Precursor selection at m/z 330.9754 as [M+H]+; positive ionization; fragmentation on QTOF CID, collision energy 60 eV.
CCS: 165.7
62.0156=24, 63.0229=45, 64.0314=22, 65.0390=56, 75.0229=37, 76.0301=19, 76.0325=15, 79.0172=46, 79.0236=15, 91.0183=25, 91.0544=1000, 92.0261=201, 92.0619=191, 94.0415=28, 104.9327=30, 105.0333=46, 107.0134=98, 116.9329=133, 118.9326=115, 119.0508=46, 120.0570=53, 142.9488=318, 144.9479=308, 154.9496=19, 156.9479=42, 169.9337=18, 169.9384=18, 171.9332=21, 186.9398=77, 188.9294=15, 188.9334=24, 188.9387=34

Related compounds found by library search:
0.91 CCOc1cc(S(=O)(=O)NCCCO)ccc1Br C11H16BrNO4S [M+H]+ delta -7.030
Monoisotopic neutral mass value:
329.9674
Determine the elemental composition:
C11H11BrN2O3S
What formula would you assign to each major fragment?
142.9488 C5H4Br+; 92.0619 C7H8+; 91.0544 C7H7+
Connectivity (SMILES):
CCOc1cc(S(=O)(=O)n2ccnc2)ccc1Br
